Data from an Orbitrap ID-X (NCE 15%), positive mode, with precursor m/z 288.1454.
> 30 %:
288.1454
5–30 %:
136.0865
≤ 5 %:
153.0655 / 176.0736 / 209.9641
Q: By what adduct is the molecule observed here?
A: [M+H]+
Q: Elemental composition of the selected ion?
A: C14H18N5O2+
Q: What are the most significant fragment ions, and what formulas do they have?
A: 153.0655 C7H9N2O2+, 136.0865 C7H10N3+
Q: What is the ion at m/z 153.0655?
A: C7H9N2O2+
Q: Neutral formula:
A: C14H17N5O2
Q: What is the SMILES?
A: CCn1cc(CNc2ncnc3c2CCC3)c(=O)[nH]c1=O
Q: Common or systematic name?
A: 5-[({5H,6H,7H-cyclopenta[d]pyrimidin-4-yl}amino)methyl]-1-ethyl-1,2,3,4-tetrahydropyrimidine-2,4-dione
